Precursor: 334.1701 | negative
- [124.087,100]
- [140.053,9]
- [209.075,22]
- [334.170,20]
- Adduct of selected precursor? [M-H]-
- Give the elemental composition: C16H25N5OS
- Key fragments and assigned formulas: 209.075 C10H13N2OS-; 140.053 C7H10NS-; 124.087 C6H10N3-
- Groups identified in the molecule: urea, pyrazole, thiazole
- Give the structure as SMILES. CCc1cc(NC(=O)NC(C)c2nc(C(C)(C)C)cs2)n(C)n1
- Which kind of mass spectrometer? Orbitrap ID-X
- Energy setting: NCE 20%
